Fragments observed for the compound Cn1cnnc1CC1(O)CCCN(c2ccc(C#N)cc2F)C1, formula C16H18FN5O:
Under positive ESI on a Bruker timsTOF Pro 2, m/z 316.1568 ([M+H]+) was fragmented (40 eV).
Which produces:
Dominant: m/z 215.098 [C13H12FN2+]
Intermediate: m/z 98.072 [C4H8N3+], 149.051 [C8H6FN2+], 150.103 [C8H12N3+], 200.075 [C12H9FN2+], 201.082 [C12H10FN2+]
Minor: m/z 147.036 [C8H4FN2+], 173.051 [C10H6FN2+], 187.067 [C11H8FN2+], 199.067 [C12H8FN2+], 219.093 [C12H12FN2O+]
